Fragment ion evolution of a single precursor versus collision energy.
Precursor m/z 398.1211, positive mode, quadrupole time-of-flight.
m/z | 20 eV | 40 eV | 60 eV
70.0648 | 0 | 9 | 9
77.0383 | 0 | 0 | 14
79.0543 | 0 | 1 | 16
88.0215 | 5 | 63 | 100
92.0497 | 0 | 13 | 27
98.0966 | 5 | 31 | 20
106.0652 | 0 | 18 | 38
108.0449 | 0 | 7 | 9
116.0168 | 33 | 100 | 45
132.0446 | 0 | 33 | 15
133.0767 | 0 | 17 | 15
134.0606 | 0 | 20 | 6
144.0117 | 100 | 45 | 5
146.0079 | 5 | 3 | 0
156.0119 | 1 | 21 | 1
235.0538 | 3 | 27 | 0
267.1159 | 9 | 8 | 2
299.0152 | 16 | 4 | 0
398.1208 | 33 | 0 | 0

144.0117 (C5H6NO2S+) is most intense at low collision energy but is overtaken by 88.0215 (C3H6NS+) at high collision energy.
By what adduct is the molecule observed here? [M+H]+
Which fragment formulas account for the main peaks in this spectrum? 299.0152 C11H11N2O4S2+, 235.0538 C11H11N2O2S+, 156.0119 C6H6NO2S+, 144.0117 C5H6NO2S+, 134.0606 C8H8NO+, 133.0767 C8H9N2+, 132.0446 C8H6NO+, 116.0168 C4H6NOS+
Predicted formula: C17H23N3O4S2
Connectivity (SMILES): O=C(CN1CSCC1=O)Nc1ccc(S(=O)(=O)N2CCCCCC2)cc1
